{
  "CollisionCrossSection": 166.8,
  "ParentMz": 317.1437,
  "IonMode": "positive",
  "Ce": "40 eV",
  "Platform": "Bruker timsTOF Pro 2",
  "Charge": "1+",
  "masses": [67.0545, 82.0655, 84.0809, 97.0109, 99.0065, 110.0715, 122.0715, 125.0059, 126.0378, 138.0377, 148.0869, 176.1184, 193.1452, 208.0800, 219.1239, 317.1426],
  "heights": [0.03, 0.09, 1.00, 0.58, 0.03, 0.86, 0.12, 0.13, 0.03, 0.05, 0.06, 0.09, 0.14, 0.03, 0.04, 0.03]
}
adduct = [M+H]+
candidate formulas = C11H24O10 (-1.7 ppm), C16H20N4OS (+2.0 ppm), C9H17FN10S (+6.9 ppm); 43 CHNOPSFCl formulas within 10 ppm
formula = C16H20N4OS
fragments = 193.1452 C10H17N4+, 125.0059 C6H5OS+, 110.0715 C5H8N3+, 97.0109 C5H5S+, 84.0809 C5H10N+
smiles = Cc1ccc(NC2CCN(C(=O)Cc3cccs3)CC2)nn1
